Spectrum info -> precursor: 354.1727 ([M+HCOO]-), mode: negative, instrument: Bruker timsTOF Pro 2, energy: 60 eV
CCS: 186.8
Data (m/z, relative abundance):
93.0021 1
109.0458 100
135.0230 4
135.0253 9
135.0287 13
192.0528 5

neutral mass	309.1740
formula	C17H24FNO3
precursor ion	C18H25FNO5-
groups	amide; alcohol; benzene ring; aryl fluoride
smiles	CCOC1CC(O)(CNC(=O)Cc2cccc(F)c2)C1(C)C
